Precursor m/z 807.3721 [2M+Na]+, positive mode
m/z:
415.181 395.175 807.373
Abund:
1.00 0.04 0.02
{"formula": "C21H26F2N2O3", "instrument": "Bruker timsTOF Pro 2", "collision_energy": "20/40/60 eV combined", "ccs": "267.2"}
